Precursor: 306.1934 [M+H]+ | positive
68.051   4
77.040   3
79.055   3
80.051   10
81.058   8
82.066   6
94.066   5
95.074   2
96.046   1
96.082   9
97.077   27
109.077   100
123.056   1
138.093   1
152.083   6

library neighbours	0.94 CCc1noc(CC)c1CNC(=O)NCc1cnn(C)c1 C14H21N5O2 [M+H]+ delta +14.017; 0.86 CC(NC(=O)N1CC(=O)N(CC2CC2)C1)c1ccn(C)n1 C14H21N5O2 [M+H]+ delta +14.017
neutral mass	305.1852
formula	C15H23N5O2
fragments	152.083 C7H10N3O+, 109.077 C6H9N2+, 97.077 C5H9N2+, 96.082 C6H10N+, 94.066 C6H8N+, 82.066 C5H8N+, 81.058 C5H7N+, 80.051 C5H6N+
smiles	CCC(NC(=O)NCc1c(C)n[nH]c1C)c1c(C)noc1C
name	1-[1-(3,5-dimethyl-1,2-oxazol-4-yl)propyl]-3-[(3,5-dimethyl-1H-pyrazol-4-yl)methyl]urea
instrument	Bruker timsTOF Pro 2
collision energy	60 eV
ccs	168.0
